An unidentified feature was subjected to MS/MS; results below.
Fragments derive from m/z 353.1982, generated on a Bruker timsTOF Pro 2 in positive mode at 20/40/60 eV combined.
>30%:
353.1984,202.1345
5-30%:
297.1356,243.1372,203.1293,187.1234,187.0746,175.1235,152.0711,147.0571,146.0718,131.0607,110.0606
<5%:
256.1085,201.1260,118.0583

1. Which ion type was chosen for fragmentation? [M+H]+
2. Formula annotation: C20H24N4O2
3. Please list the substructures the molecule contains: aniline nitrogen; benzene ring; piperidine
4. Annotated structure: Cc1noc(C)c1CCc1nc(-c2ccc(N3CCCCC3)cc2)no1
